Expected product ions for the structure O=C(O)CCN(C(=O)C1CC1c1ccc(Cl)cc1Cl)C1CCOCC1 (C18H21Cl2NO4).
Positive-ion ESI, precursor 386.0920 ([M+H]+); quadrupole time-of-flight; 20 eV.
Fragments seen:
114.092 (14, C6H12NO+), 156.103 (4, C8H14NO2+), 174.113 (100, C8H16NO3+), 177.011 (4, C10H6ClO+), 178.019 (26), 212.988 (86, C10H7Cl2O+), 284.024 (20, C13H12Cl2NO2+), 302.035 (25, C13H14Cl2NO3+), 326.071 (8, C16H18Cl2NO2+), 368.082 (29, C18H20Cl2NO3+), 386.093 (35, C18H22Cl2NO4+)
Ion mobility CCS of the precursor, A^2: 187.0
